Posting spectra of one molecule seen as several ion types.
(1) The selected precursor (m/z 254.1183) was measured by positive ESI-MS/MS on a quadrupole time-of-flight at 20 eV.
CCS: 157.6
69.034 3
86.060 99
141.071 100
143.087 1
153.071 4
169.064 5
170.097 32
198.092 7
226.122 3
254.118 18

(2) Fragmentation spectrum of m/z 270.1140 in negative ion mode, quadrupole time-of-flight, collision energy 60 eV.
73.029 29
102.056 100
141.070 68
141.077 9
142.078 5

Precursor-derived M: 271.1216 from 254.1183 as [M+H-H2O]+, 271.1213 from 270.1140 as [M-H]-.
Composition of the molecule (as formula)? C16H17NO3
Product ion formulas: from the [M+H-H2O]+ precursor, 198.092 C13H12NO+, 170.097 C12H12N+, 169.064 C12H9O+, 141.071 C11H9+, 86.060 C4H8NO+
Translate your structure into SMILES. CC(CNC(=O)Cc1cccc2ccccc12)C(=O)O
Compound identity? 2-methyl-3-[2-(naphthalen-1-yl)acetamido]propanoic acid
